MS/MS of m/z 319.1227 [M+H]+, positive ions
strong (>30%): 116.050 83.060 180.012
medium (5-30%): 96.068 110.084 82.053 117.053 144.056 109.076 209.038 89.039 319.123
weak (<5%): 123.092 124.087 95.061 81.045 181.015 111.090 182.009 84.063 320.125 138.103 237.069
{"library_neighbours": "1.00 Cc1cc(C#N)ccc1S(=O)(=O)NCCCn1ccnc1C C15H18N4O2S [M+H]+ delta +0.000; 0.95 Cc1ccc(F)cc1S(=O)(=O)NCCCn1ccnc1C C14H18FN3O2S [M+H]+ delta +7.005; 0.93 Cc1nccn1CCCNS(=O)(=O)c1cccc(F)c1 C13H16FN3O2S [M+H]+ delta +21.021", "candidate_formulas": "C15H18N4O2S (+1.2 ppm), C10H22O11 (-2.5 ppm), C13H20FN2O4P (+3.0 ppm); 58 CHNOPSFCl formulas within 10 ppm", "formula": "C15H18N4O2S", "fragments": "180.012 C8H6NO2S+; 116.050 C8H6N+; 110.084 C6H10N2+; 96.068 C5H8N2+; 83.060 C4H7N2+", "smiles": "Cc1ccc(C#N)cc1S(=O)(=O)NCCCn1ccnc1C", "name": "5-cyano-2-methyl-N-[3-(2-methyl-1H-imidazol-1-yl)propyl]benzene-1-sulfonamide", "instrument": "Bruker timsTOF Pro 2", "collision_energy": "40 eV", "ccs": "172.0"}
